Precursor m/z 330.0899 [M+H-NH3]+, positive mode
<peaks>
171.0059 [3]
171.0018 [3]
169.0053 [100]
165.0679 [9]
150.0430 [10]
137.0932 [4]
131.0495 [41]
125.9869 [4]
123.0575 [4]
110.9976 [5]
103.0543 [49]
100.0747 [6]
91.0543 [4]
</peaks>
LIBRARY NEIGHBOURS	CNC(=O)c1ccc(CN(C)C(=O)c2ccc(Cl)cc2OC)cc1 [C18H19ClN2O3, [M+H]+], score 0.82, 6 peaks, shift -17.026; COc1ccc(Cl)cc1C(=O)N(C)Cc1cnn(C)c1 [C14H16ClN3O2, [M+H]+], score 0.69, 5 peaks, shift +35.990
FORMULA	C18H19ClN2O3
FRAGMENTS	169.0053 C8H6ClO2+; 131.0495 C9H7O+; 125.9869 C6H3ClO+; 103.0543 C8H7+; 91.0543 C7H7+
DIAGNOSTIC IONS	91.0543 = benzyl/tropylium
RDBE	10
GROUPS	amide; methoxy; benzene ring; aryl chloride
SMILES	COc1cc(Cl)ccc1C(=O)N(C)C(CC(N)=O)c1ccccc1
NAME	3-[1-(4-chloro-2-methoxyphenyl)-N-methylformamido]-3-phenylpropanamide
INSTRUMENT	Bruker timsTOF Pro 2
COLLISION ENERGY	40 eV
CCS	179.1
